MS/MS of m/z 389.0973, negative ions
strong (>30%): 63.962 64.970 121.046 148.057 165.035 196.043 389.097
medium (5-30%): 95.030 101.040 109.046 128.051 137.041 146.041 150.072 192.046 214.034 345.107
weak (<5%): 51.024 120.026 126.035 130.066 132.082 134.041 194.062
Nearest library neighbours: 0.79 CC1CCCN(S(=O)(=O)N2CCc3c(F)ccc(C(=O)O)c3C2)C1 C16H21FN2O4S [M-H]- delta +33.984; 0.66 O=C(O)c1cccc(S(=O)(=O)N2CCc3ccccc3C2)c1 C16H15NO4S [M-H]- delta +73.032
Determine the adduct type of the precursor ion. [M-H]-
State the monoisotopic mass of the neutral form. 390.1050
Provide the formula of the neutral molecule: C19H19FN2O4S
Can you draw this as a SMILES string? O=C(O)c1cc(F)cc2c1CN(S(=O)(=O)N1CCc3ccccc3C1)CC2
Proposed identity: 6-fluoro-2-(1,2,3,4-tetrahydroisoquinoline-2-sulfonyl)-1,2,3,4-tetrahydroisoquinoline-8-carboxylic acid
Instrument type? Orbitrap ID-X, MSn scans merged into one pseudo-MS2
Collision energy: NCE 20/30/40/60 merged
